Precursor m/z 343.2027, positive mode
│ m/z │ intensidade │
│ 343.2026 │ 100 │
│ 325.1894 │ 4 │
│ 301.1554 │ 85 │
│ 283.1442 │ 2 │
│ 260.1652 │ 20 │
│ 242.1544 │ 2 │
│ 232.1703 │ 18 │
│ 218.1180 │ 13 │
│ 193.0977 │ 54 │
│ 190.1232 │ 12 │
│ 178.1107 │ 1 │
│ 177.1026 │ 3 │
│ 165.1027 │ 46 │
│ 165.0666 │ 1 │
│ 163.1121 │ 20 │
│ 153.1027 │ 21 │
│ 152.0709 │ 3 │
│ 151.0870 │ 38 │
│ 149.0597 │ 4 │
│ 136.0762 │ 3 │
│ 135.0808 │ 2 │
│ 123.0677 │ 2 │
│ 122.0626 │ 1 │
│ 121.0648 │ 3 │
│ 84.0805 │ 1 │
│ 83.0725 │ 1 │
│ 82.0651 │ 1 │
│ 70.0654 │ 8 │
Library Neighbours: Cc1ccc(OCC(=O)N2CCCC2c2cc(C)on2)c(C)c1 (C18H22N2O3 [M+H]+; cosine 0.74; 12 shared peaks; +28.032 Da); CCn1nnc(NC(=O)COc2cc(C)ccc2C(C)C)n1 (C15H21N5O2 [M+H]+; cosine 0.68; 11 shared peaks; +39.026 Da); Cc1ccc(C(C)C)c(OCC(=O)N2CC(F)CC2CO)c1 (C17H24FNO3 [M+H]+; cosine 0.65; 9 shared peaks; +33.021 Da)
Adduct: [M+H]+
Formula: C20H26N2O3
Precursor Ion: C20H27N2O3+
Fragments: 301.1554 C17H21N2O3+, 193.0977 C10H13N2O2+, 165.1027 C9H13N2O+
Groups: amide; benzene ring; pyrrolidine
Smiles: Cc1ccc(C(C)C)c(OCC(=O)N2CCCC2c2cc(C)on2)c1
Instrument: Bruker timsTOF Pro 2
Collision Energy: 20 eV
Ccs: 188.1
